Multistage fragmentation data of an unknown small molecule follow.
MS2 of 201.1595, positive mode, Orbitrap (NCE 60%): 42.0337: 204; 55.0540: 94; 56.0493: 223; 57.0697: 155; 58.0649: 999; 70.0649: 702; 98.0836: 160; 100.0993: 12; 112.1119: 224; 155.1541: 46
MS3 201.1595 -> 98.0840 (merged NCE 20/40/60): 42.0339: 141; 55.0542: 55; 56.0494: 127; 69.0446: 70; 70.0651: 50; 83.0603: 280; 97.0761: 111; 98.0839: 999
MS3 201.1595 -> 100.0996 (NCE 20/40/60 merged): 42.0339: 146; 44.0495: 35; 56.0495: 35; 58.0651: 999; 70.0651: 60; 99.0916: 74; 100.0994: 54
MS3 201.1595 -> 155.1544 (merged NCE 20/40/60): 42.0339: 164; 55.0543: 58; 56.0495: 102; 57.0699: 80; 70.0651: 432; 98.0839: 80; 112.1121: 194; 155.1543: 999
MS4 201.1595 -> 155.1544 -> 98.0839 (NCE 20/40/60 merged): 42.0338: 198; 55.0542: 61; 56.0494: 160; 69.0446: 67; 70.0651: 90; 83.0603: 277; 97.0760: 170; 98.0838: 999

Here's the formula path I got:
C10H21N2O2+ -(C5H11O2)-> C5H10N2+
C10H21N2O2+ -(C5H9O2)-> C5H12N2+
C10H21N2O2+ -(CH2O2)-> C9H19N2+ -(C4H9)-> C5H10N2+
What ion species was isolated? [M+H]+. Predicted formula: C10H20N2O2. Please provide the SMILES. CC(C)C(C(=O)O)N1CCN(C)CC1.
